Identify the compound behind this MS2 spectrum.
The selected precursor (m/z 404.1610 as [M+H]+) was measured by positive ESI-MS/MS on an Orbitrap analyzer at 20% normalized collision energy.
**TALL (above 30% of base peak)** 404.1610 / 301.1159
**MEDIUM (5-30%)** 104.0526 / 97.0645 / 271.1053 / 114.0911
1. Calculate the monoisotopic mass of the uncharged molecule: 403.1541
2. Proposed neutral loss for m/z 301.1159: C4H9NS
3. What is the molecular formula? C18H24F3N3O2S
4. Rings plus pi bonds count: 7
5. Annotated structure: FC(F)(F)c1cccc(NC(=O)NCC2(N3CCSCC3)CCOCC2)c1
